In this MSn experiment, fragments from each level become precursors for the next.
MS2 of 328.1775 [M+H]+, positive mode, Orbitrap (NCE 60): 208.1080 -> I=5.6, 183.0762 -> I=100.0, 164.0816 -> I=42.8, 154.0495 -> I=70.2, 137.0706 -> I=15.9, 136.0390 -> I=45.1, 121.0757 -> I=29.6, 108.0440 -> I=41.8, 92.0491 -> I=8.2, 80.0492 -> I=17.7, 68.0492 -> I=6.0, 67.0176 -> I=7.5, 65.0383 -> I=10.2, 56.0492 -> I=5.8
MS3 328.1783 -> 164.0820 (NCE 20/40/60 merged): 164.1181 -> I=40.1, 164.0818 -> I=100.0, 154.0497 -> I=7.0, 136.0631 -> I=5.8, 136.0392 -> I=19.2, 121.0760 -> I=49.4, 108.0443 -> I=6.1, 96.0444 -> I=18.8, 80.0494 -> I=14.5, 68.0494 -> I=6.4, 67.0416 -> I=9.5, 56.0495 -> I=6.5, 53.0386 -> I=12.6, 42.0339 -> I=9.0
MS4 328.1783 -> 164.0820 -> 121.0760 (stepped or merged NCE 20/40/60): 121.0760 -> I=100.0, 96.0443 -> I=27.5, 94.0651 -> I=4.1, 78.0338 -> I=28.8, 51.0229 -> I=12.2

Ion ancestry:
C17H22N5O2+ -(C9H12N2O)-> C8H10N3O+ -(CHNO)-> C7H9N2+
Composition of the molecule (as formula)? C17H21N5O2
Identify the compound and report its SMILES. Cn1nc(C)c(C)c(C(=O)N2CCN(c3ccccn3)CC2)c1=O
